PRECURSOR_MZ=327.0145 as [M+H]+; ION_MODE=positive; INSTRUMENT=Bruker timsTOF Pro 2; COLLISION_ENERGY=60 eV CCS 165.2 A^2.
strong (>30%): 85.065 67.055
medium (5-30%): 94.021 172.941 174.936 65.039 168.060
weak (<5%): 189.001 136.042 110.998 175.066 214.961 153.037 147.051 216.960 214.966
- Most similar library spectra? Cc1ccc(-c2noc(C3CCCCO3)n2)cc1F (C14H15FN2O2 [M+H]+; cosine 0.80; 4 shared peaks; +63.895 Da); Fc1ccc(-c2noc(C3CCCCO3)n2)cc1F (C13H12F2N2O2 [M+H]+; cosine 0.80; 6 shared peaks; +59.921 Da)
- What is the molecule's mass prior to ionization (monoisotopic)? 326.0066
- Write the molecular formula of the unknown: C13H12BrFN2O2
- In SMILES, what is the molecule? Fc1cc(-c2noc(C3CCCCO3)n2)ccc1Br
- Identified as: 3-(4-bromo-3-fluorophenyl)-5-(oxan-2-yl)-1,2,4-oxadiazole
